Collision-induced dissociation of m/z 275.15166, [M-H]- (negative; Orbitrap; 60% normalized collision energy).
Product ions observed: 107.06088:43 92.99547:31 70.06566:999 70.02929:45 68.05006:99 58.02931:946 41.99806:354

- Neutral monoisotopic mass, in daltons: 276.1586
- Any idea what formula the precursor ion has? C14H19N4O2-
- Annotate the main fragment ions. 70.06566 C4H8N-, 70.02929 C3H4NO-, 68.05006 C4H6N-, 58.02931 C2H4NO-, 41.99806 CNO-
- Deduce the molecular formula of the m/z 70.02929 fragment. C3H4NO-
- Loss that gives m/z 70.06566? C10H11N3O2
- Which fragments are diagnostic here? 41.99806 = cyanate
- Deduce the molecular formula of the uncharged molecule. C14H20N4O2
- RDBE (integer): 7
- Functional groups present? amide; urea; pyridine
- Deduced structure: c1(C)cnccc1NC(=O)N1CCCN(C(C)=O)CC1
